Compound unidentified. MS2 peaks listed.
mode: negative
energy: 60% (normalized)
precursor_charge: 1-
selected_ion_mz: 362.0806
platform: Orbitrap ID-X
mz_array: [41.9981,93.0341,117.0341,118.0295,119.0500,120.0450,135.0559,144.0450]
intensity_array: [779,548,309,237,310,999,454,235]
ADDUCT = [M-H]-
FORMULA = C16H17N3O5S
SMILES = CC1=C(C(=O)O)N2C(=O)C(NC(=O)C(N)c3ccc(O)cc3)C2SC1
NAME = cefadroxil
